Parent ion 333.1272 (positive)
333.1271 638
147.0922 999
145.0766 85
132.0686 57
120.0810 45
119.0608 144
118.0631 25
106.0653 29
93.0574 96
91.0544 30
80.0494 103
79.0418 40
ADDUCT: [M+H]+
CANDIDATE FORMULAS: C17H20N2O3S (+1.4 ppm), C22H17FO2 (-4.0 ppm), C13H26ClFO4S (-7.6 ppm); 72 CHNOPSFCl formulas within 10 ppm
FORMULA: C17H20N2O3S
FRAGMENTS: 147.0922 C9H11N2+, 145.0766 C9H9N2+, 119.0608 C7H7N2+, 93.0574 C6H7N+, 80.0494 C5H6N+
RDBE: 9
SMILES: COc1ccc(S(=O)(=O)N2CCCC2c2ccncc2)cc1C
INSTRUMENT: Bruker timsTOF Pro 2
COLLISION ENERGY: 20/40/60 eV combined
CCS: 182.8
